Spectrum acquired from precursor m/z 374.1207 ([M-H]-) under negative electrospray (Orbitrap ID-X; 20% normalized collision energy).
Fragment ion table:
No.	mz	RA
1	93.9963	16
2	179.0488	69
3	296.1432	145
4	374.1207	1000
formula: C15H25N3O4S2
smiles: CC(C)(NS(C)(=O)=O)C(=O)NCC(c1cccs1)N1CCOCC1
